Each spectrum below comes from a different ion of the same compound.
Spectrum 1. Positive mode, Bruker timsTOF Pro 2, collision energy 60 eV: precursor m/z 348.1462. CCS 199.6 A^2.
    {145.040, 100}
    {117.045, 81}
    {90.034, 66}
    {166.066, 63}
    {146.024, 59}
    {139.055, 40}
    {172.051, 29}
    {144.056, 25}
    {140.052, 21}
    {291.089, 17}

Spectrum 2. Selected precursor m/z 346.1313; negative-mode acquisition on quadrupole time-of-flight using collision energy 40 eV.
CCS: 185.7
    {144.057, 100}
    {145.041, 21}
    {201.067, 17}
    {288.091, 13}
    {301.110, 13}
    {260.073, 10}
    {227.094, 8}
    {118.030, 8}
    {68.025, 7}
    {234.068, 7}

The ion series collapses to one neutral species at 347.1389 from 348.1462 as [M+H]+; 347.1386 from 346.1313 as [M-H]-.
Q: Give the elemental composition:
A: C19H17N5O2
Q: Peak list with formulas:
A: from the [M-H]- precursor, 288.091 C16H10N5O-; 260.073 C17H10NO2-; 201.067 C11H9N2O2-; 145.041 C8H5N2O-; 144.057 C8H6N3-
Q: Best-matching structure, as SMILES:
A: O=C(Nc1ccccc1C(=O)NC1CC1)c1ccc(-n2cncn2)cc1
